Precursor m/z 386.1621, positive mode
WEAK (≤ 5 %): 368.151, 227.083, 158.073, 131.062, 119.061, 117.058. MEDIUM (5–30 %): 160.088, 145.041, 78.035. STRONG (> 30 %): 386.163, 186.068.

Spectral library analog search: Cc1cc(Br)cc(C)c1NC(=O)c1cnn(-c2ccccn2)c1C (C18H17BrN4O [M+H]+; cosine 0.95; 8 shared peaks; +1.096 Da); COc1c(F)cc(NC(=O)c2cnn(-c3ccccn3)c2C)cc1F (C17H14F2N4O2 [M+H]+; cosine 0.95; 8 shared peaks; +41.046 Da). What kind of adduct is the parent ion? [M+H]+. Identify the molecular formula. C22H19N5O2. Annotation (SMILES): Cc1ccc(Oc2ccc(NC(=O)c3cnn(-c4ccccn4)c3C)cc2)nc1. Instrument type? Bruker timsTOF Pro 2. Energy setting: stepped 20/40/60 eV. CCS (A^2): 207.4.
